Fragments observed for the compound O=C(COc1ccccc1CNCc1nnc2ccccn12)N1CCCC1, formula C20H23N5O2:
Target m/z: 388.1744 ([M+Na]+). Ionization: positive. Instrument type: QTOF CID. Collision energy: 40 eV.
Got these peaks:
strong (>30%): 157.025 169.049 240.098
Ion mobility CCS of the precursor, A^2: 191.8
